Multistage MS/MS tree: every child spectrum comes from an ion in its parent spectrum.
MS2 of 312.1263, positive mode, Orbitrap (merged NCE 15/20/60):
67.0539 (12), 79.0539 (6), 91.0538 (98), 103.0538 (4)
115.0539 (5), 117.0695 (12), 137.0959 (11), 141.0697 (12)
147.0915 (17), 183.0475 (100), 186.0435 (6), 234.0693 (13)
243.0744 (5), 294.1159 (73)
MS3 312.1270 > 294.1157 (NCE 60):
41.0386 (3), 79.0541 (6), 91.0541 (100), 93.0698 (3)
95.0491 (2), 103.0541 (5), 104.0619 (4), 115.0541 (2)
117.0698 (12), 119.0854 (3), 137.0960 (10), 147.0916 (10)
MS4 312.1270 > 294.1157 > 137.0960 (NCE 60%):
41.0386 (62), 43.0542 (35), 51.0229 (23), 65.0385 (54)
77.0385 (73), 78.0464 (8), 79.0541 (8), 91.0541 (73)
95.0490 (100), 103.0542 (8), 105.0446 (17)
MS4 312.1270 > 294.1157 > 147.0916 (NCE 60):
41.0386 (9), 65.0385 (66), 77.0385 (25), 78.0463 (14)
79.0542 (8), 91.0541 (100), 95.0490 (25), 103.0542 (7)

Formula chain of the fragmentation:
C15H22NO4S+ -(H2O)-> C15H20NO3S+
Question: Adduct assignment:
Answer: [M+H]+
Question: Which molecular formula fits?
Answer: C15H21NO4S
Question: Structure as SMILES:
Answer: CC(C)c1ccc(S(=O)(=O)NC2CCC(C(=O)O)C2)cc1
Question: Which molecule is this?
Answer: rac-(1R,3S)-3-[4-(propan-2-yl)benzenesulfonamido]cyclopentane-1-carboxylic acid
